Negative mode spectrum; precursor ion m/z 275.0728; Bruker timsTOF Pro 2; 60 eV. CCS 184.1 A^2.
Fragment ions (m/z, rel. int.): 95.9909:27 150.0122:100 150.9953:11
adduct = [M-H]-
formula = C11H12N6OS
precursor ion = C11H11N6OS-
fragments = 150.0122 C6H4N3S-
groups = methoxy, thiophene, pyrimidine
smiles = COCc1nnc(CNc2ncnc3sccc23)[nH]1
